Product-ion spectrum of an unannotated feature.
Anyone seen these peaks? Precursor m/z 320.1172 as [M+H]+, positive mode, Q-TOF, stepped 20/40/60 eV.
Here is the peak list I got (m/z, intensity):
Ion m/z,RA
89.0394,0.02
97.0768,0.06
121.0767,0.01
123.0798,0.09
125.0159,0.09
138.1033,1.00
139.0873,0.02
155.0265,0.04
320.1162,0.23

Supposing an [M+H]+ ion, M works out to 320.1172 - 1.0073 = 319.1099 Da.
Mass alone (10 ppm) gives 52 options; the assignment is C16H18ClN3O2, error +3.7 ppm, RDBE 9.
Assigned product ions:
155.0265 C8H8ClO+, loss of C8H11N3O
138.1033 C7H12N3+, loss of C9H7ClO2
125.0159 C7H6Cl+, loss of C9H13N3O2; chlorobenzyl
123.0798 C8H11O+, loss of C8H8ClN3O
Fragment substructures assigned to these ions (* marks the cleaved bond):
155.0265 *Cc1c(Cl)cccc1OC
138.1033 *Nc1cc(CC)nc(C)n1
125.0159 *Cc1c(*)cccc1Cl
123.0798 *Cc1c(*)cccc1OC
Pretty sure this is CCc1cc(NC(=O)Cc2c(Cl)cccc2OC)nc(C)n1 - formula checks out as C16H18ClN3O2.
